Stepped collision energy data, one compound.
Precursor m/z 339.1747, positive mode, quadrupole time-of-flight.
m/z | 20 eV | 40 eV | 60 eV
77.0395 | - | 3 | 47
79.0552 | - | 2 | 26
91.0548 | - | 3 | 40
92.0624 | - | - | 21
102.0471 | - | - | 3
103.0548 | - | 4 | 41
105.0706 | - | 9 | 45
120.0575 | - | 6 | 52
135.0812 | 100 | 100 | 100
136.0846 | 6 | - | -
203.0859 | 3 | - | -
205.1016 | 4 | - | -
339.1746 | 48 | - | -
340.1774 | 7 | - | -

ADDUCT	[M+H]+
FRAGMENTS	135.0812 C9H11O+; 120.0575 C8H8O+; 105.0706 C8H9+; 103.0548 C8H7+; 92.0624 C7H8+; 91.0548 C7H7+; 79.0552 C6H7+; 77.0395 C6H5+
FORMULA	C17H26N2O3S
SMILES	COc1cc(CN2CCC(S(=O)(=O)N3CCCC3)C2)ccc1C
